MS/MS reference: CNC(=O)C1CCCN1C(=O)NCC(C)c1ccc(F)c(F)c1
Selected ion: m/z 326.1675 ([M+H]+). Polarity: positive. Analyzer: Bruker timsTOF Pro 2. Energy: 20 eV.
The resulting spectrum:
295.1258 [69] <C15H17F2N2O2+>,
267.1311 [203] <C14H17F2N2O+>,
219.0803 [28],
155.0820 [45] <C7H11N2O2+>,
138.0915 [75] <C8H12NO+>,
129.1030 [1000] <C6H13N2O+>,
112.1128 [61],
70.0656 [313] <C4H8N+>
